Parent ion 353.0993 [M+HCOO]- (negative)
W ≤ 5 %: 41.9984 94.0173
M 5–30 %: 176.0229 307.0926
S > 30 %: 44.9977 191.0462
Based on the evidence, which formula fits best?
C14H16N2O6
Precursor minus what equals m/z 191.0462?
C6H10O5
Candidate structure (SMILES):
C1(C)CCOC2Cn3cc(C(=O)O)c(=O)c(OC)c3C(=O)N12
MS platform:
Orbitrap ID-X, MSn scans merged into one pseudo-MS2
Collision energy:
stepped or merged NCE 15/20/40/60
